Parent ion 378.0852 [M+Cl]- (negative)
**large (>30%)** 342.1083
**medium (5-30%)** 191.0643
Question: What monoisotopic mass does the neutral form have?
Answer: 343.1155
Question: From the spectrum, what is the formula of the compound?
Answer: C18H18FN3OS
Question: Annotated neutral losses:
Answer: ClH (hydrogen chloride) to 342.1083
Question: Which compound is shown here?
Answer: N-(3-FLUORO-4-METHYLPHENYL)-4-(PROPAN-2-YL)-2-(1H-PYRROL-1-YL)-1,3-THIAZOLE-5-CARBOXAMIDE
Question: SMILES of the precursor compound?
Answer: Cc1ccc(NC(=O)c2sc(-n3cccc3)nc2C(C)C)cc1F
Question: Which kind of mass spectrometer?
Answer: Orbitrap ID-X
Question: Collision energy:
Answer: NCE 20
